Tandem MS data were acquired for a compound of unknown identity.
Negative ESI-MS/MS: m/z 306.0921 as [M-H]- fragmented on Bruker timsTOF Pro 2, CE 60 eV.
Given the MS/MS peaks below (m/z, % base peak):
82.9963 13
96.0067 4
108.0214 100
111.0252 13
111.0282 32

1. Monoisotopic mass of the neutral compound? 307.0991
2. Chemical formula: C14H17N3O3S
3. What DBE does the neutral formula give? 8
4. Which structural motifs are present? carboxylic acid; amide; thiophene; pyrazole
5. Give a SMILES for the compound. CCc1ccsc1C(=O)Nc1ccn(C(C)(C)C(=O)O)n1
6. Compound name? 2-[3-(3-ethylthiophene-2-amido)-1H-pyrazol-1-yl]-2-methylpropanoic acid
